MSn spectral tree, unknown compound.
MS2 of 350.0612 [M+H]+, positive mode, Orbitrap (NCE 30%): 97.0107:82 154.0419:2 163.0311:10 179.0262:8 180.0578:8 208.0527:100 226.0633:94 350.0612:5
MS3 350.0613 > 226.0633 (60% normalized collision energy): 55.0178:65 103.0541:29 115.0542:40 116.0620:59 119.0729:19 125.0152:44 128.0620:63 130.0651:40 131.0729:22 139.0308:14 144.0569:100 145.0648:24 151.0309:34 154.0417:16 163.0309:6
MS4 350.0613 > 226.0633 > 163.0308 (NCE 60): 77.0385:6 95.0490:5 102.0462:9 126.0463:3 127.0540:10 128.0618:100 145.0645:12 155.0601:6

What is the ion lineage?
C17H17ClNO3S+ -(C6H4OS)-> C11H13ClNO2+ -(CH5NO2)-> C10H8Cl+
FORMULA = C17H16ClNO3S
SMILES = O=C(O)C1CN(C(=O)Cc2ccsc2)CC1c1ccc(Cl)cc1
